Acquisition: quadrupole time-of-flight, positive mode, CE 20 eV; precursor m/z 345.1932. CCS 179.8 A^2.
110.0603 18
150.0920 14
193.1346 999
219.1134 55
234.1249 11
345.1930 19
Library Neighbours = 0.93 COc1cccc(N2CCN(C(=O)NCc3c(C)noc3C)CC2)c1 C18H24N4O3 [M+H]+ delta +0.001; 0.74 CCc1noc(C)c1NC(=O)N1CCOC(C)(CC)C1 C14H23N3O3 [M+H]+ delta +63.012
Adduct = [M+H]+
Neutral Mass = 344.1848
Formula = C18H24N4O3
Smiles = COc1ccccc1N1CCN(C(=O)NCc2c(C)noc2C)CC1
Name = N-[(3,5-dimethyl-1,2-oxazol-4-yl)methyl]-4-(2-methoxyphenyl)piperazine-1-carboxamide
